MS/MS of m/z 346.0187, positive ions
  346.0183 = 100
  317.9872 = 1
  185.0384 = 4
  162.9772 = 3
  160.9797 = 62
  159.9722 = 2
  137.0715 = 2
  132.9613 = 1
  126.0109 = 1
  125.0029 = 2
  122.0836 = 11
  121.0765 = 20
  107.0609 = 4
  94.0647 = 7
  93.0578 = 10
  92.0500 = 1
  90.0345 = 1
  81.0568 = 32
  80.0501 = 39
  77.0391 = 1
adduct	[M+H]+
formula	C13H13Cl2N3O2S
precursor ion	C13H14Cl2N3O2S+
fragments	122.0836 C7H10N2+; 121.0765 C7H9N2+; 93.0578 C6H7N+
groups	aniline nitrogen, sulfonamide, benzene ring, pyrazole, aryl chloride
smiles	Cn1nc(C2CC2)cc1S(=O)(=O)Nc1c(Cl)cccc1Cl
instrument	Bruker timsTOF Pro 2
collision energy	20/40/60 eV combined
ccs	171.7
